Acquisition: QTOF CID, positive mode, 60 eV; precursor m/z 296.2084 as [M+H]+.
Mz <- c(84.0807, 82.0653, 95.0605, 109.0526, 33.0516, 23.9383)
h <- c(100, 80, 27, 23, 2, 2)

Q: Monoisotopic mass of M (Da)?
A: 295.2008
Q: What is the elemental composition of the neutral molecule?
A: C14H25N5O2
Q: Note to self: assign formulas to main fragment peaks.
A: 109.0526 C4H5N4+; 84.0807 C5H10N+; 82.0653 C5H8N+
Q: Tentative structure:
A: COCC(NC(=O)c1cn(C2CCNCC2)nn1)C(C)C
